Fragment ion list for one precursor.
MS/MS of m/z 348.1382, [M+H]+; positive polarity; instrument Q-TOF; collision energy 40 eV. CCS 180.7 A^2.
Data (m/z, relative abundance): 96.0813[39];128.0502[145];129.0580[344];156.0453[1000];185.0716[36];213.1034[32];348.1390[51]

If [M+H]+ is correct, the neutral compound is 348.1382 - 1.0073 = 347.1309 Da.
72 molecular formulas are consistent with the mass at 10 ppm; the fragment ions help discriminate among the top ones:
C15H15F2N7O +0.9 ppm, 100%
C17H19ClFN5 -1.1 ppm, 100%
C17H21N3O3S +1.6 ppm, 100%
Equally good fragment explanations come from C17H21N3O3S and C15H15F2N7O. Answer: C17H21N3O3S, with +1.6 ppm error and RDBE 9.
Reading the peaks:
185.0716 C11H9N2O+, loss of C6H13NO2S
156.0453 C10H6NO+, loss of C7H16N2O2S
129.0580 C9H7N+, loss of C8H15N2O3S
128.0502 C9H6N+, loss of C8H16N2O3S
96.0813 C6H10N+, loss of C11H12N2O3S
Compound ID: N-[(1-methanesulfonylpiperidin-4-yl)methyl]quinoline-6-carboxamide; molecular formula C17H21N3O3S; SMILES C1(CNC(=O)c2ccc3ncccc3c2)CCN(S(C)(=O)=O)CC1
